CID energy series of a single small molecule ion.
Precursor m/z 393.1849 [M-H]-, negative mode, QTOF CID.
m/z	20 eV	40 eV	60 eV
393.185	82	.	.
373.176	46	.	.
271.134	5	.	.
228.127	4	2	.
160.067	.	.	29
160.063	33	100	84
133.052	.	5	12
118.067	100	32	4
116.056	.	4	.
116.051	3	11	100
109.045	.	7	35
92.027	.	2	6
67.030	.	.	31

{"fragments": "373.176 C21H21N6O-, 160.063 C7H6N5-, 116.051 C8H6N-, 109.045 C7H6F-, 67.030 C3H3N2-", "formula": "C21H23FN6O", "smiles": "O=C(NCCc1ccccc1F)C1CCN(c2cncc(-n3cccn3)n2)CC1"}
